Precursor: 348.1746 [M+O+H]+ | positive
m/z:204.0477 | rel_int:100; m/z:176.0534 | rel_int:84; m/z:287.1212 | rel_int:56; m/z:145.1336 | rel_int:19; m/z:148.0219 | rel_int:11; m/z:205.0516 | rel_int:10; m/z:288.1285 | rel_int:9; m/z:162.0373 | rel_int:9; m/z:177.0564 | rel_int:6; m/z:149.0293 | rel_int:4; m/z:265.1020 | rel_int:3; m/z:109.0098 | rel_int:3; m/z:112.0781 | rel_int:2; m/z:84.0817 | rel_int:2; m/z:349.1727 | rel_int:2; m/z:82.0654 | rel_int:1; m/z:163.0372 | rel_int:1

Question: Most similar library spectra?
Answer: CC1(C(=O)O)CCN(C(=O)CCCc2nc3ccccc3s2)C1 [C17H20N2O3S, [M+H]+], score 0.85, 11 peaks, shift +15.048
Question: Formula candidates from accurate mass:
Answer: C12H24F3N3O4 (+1.6 ppm), C18H25N3OS (+1.7 ppm), C13H20F3N7 (-2.5 ppm), C15H23F6N (-3.2 ppm), C12H27F2N3O3S (-5.2 ppm); 35 CHNOPSFCl formulas within 10 ppm
Question: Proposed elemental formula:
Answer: C18H25N3OS
Question: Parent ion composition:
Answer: C18H26N3O2S+
Question: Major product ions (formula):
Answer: 287.1212 C16H19N2OS+; 204.0477 C11H10NOS+; 176.0534 C10H10NS+
Question: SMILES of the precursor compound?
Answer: CN(C)C1CCN(C(=O)CCCc2nc3ccccc3s2)CC1
Question: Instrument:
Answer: Bruker timsTOF Pro 2
Question: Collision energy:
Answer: 20/40/60 eV combined
Question: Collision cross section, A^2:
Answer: 176.2
